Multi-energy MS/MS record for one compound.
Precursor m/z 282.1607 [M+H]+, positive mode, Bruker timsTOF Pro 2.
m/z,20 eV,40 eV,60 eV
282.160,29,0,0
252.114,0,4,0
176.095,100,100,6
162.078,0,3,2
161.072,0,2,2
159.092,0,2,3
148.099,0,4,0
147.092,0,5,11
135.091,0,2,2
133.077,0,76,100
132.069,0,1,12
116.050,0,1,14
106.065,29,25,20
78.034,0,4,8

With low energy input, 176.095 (C10H12N2O+) is the prominent product ion; with high energy input, 133.077 (C8H9N2+) is.
Q: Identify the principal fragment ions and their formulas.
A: 176.095 C10H12N2O+, 147.092 C9H11N2+, 133.077 C8H9N2+, 132.069 C8H8N2+, 116.050 C8H6N+, 106.065 C7H8N+
Q: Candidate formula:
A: C17H19N3O
Q: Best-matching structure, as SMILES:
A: CC(Nc1ccc2c(c1)CCC(=O)N2C)c1ccccn1
Q: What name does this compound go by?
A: 1-methyl-6-{[1-(pyridin-2-yl)ethyl]amino}-1,2,3,4-tetrahydroquinolin-2-one
